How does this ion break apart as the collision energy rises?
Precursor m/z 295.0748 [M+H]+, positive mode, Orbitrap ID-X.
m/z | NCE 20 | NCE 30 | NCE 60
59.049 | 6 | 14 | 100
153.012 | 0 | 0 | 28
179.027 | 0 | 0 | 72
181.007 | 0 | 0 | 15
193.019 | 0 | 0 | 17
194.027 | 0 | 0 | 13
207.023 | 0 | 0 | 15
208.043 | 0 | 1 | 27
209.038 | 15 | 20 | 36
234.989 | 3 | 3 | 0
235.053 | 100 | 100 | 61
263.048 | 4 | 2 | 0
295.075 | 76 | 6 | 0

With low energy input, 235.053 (C11H11N2O2S+) is the prominent product ion; with high energy input, 59.049 (C3H7O+) is.
{"formula": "C13H14N2O4S", "smiles": "COC(C)C(=O)Nc1nc2cc3c(cc2s1)OCCO3"}
